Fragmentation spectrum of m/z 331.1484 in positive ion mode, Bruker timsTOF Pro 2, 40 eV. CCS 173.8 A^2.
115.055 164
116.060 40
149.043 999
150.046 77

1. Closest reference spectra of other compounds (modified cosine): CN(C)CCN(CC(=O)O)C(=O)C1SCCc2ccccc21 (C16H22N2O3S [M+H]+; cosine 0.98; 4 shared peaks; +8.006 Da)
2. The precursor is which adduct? [M+H]+
3. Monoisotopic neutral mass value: 330.1402
4. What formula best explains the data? C18H22N2O2S
5. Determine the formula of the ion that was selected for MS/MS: C18H23N2O2S+
6. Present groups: amide, nitrile, thioether, benzene ring
7. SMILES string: N#CCCN(C(=O)C1SCCc2ccccc21)C1CCOCC1
